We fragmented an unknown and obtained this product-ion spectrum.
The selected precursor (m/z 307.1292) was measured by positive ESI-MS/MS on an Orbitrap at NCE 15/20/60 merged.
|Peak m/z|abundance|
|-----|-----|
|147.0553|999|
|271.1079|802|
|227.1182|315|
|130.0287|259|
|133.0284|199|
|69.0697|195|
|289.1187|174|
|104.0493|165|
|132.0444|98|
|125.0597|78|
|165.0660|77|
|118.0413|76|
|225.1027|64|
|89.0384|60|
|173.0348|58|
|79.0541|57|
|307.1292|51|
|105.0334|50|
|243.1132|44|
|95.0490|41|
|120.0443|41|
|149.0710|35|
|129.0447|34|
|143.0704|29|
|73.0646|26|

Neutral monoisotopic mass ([M+H]+): 307.1292 - 1.0073 = 306.1219 Da
23 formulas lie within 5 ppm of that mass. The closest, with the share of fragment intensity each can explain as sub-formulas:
C14H24FO2PS +0.2 ppm, 39%
C15H18N2O5 +1.1 ppm, 78%
C13H20F2N2O2S +1.9 ppm, 48%
C16H14N6O -3.2 ppm, 63%
m/z 133.0284 is explained by C15H18N2O5 as C8H5O2+; no subformula of C16H14N6O matches it.
Fragment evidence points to C15H18N2O5; deviation +1.1 ppm, 8 rings plus double bonds.
Main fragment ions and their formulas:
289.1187 C15H17N2O4+, loss of water (H2O)
271.1079 C15H15N2O3+, loss of two waters (H4O2)
227.1182 C14H15N2O+, loss of CH4O4
147.0553 C8H7N2O+, loss of C7H12O4
133.0284 C8H5O2+, loss of C7H14N2O3
130.0287 C8H4NO+, loss of C7H15NO4
69.0697 C5H9+, loss of C10H10N2O5
Give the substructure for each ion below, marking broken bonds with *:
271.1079 *C(=O)CCCCCC(=O)NN=Cc1ccccc1C(*)=O
130.0287 *N=Cc1ccccc1C(*)=O
69.0697 *CCCCC*
Verdict: IDE1, formula C15H18N2O5, SMILES O=C(O)CCCCCC(=O)NN=Cc1ccccc1C(=O)O.
Which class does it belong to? Benzenoids > Benzene and substituted derivatives > Benzoic acids and derivatives
